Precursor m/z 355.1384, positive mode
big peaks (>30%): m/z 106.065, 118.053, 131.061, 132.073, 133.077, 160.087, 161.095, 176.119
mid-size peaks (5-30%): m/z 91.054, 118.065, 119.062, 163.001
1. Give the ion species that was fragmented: [M+H]+
2. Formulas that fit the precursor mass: C16H17F3N4O2 (+2.2 ppm), C16H26ClF2O2P (-4.5 ppm), C15H25Cl2FN2O2 (+9.6 ppm); 83 CHNOPSFCl formulas within 10 ppm
3. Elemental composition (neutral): C16H17F3N4O2
4. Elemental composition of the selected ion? C16H18F3N4O2+
5. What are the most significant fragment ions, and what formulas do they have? 160.087 C9H10N3+; 131.061 C8H7N2+; 118.053 C7H6N2+
6. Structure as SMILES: c1(C2CCCN2C(=O)c2ccoc2C(F)(F)F)ccc(N(C)C)nn1
7. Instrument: Bruker timsTOF Pro 2
8. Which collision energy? 60 eV
9. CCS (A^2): 175.1
